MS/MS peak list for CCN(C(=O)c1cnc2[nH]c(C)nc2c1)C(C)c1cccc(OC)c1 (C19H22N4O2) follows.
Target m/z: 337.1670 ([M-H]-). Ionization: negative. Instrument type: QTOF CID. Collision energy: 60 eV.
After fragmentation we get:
- above 30% of base peak: 131.0487 [C9H7O-]	201.0773 [C10H9N4O-]
- 5-30%: 130.0422 [C7H4N3-]	132.0564 [C7H6N3-]	159.0427	186.0527	187.0629 [C9H7N4O-]
- below 5%: 186.0441	187.0500
CCS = 193.3
